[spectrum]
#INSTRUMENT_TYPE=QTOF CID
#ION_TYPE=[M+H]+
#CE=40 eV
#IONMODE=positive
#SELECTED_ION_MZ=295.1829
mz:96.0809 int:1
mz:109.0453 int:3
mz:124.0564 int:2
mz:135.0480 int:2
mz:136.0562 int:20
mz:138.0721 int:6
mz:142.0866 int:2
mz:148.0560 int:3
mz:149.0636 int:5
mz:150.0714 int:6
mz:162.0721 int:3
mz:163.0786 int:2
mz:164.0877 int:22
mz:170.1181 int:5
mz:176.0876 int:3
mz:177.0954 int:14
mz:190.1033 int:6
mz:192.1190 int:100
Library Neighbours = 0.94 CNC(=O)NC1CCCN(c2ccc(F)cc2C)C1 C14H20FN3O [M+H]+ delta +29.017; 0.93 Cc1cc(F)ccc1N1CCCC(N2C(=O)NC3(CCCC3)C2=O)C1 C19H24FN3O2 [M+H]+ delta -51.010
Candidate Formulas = C16H26N2OS (-3.3 ppm), C16H23FN2O2 (+4.3 ppm), C11H24ClFN6 (+7.2 ppm), C11H21F3N6 (-8.0 ppm), C9H20F2N8O (+9.6 ppm); 16 CHNOPSFCl formulas within 10 ppm
Formula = C16H23FN2O2
Precursor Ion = C16H24FN2O2+
Smiles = CCOCC(=O)NC1CCCN(c2ccc(F)cc2C)C1
